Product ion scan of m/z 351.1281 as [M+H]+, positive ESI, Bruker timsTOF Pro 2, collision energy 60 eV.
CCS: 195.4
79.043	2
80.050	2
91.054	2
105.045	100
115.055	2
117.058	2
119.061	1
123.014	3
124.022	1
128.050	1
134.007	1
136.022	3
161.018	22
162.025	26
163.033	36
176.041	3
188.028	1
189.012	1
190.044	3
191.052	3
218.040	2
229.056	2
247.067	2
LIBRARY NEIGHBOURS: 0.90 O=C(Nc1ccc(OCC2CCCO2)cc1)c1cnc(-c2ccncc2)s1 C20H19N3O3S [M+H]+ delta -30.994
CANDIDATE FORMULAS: C10H18F4N4O5 (-1.5 ppm), C19H18N4OS (+2.0 ppm), C12H25Cl2FN2O4 (+9.4 ppm); 93 CHNOPSFCl formulas within 10 ppm
FORMULA: C19H18N4OS
FRAGMENTS: 163.033 C8H7N2S+; 162.025 C8H6N2S+; 161.018 C8H5N2S+
SMILES: NC1CN(C(=O)c2cnc(-c3ccncc3)s2)CC1c1ccccc1
NAME: (3S,4R)-4-phenyl-1-[2-(pyridin-4-yl)-1,3-thiazole-5-carbonyl]pyrrolidin-3-amine
